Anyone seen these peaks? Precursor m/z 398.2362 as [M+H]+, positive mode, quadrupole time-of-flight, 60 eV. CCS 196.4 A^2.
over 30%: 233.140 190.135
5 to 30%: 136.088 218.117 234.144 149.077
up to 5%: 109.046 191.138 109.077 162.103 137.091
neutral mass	397.2278
precursor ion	C22H29FN5O+
diagnostic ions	109.046 = fluorobenzyl
formula	C22H28FN5O
rdbe	11
smiles	CCc1cc(N2CCC(NC(=O)N3CCCC3c3cccc(F)c3)CC2)ncn1
